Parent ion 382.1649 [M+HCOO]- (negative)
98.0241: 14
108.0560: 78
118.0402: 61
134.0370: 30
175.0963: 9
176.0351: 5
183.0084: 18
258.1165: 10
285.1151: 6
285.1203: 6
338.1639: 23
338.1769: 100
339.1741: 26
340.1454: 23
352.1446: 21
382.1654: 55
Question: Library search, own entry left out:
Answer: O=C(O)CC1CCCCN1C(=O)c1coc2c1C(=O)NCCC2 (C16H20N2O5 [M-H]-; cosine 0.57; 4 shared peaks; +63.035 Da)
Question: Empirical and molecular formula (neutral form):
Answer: C17H19N7O
Question: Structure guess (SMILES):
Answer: O=C(c1ccc2nncn2c1)N1CCCC1Cn1cc(C2CC2)nn1
Question: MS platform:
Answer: Bruker timsTOF Pro 2
Question: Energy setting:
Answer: 20/40/60 eV combined
Question: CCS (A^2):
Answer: 198.4
